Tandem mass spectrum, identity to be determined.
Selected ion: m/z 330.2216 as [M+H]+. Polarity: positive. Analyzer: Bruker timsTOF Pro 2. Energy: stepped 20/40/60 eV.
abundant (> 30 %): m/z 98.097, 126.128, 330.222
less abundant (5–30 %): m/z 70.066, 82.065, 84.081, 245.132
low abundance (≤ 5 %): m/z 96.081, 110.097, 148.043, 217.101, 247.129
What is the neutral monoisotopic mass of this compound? 329.2137. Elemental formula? C16H31N3O2S. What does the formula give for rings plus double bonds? 3. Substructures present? tertiary amine, sulfonamide, piperidine, pyrrolidine. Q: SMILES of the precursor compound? O=S(=O)(C1CCN(CCCN2CCCCC2)C1)N1CCCC1.
